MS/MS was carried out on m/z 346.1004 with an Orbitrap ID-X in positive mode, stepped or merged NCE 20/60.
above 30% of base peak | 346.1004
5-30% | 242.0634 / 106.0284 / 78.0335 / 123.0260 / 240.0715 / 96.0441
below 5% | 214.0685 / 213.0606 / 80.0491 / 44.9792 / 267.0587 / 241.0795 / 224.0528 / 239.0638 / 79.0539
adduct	[M+H]+
formula	C20H15N3OS
smiles	c1(C)ccc2nc(-c3ccc(NC(=O)c4cccnc4)cc3)sc2c1
name	N-[4-(6-methyl-1,3-benzothiazol-2-yl)phenyl]pyridine-3-carboxamide
